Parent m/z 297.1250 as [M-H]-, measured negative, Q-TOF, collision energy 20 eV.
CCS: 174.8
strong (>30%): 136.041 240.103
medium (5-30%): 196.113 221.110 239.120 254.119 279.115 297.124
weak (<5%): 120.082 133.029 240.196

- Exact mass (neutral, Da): 298.1317
- Candidate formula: C17H18N2O3
- Annotated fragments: 240.103 C15H14NO2-, 239.120 C15H15N2O-, 136.041 C7H6NO2-
- Which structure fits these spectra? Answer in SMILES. CCc1cccc(NC(=O)COc2ccccc2C(N)=O)c1
